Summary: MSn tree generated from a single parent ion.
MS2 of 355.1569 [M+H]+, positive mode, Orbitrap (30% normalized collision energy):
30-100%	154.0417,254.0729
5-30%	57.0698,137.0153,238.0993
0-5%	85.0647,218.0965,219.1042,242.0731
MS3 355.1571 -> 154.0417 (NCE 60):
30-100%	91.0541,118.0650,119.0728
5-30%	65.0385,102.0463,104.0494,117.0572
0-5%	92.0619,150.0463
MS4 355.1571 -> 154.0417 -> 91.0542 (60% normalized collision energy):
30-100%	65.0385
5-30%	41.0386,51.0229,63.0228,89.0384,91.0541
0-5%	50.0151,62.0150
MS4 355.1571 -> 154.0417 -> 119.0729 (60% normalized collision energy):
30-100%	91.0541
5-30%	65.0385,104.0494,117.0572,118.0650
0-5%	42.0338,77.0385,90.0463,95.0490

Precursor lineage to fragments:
C21H24ClN2O+ -(C13H15NO)-> C8H9ClN+ -(CH2ClN)-> C7H7+
C21H24ClN2O+ -(C13H15NO)-> C8H9ClN+ -(Cl)-> C8H9N+
FORMULA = C21H23ClN2O
NAME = N-[2-(2-chlorophenyl)-2-(1H-indol-3-yl)ethyl]-3-methylbutanamide
SMILES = CC(C)CC(=O)NCC(c1ccccc1Cl)c1c[nH]c2ccccc12
